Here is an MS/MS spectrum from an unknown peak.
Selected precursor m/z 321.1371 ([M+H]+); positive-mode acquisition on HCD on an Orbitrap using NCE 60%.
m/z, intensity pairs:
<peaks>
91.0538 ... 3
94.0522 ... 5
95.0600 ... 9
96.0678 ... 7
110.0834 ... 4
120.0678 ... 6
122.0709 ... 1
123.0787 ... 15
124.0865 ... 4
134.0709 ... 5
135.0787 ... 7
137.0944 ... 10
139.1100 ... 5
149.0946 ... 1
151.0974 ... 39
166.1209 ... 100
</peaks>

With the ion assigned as [M+H]+, the free molecule has mass 321.1371 - 1.0073 = 320.1298.
formula_candidates=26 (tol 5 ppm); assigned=C15H20N4O2S; error=-2.7 ppm; rdbe=8
Observed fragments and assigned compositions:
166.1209 C8H14N4+, loss of C7H7O2S
151.0974 C7H11N4+, loss of C8H10O2S
137.0944 C7H11N3+, loss of C8H10NO2S
135.0787 C7H9N3+, loss of C8H12NO2S
123.0787 C6H9N3+, loss of C9H12NO2S
Output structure Cc1nc(N(C)C)nc(C)c1NS(=O)(=O)Cc1ccccc1, formula C15H20N4O2S.
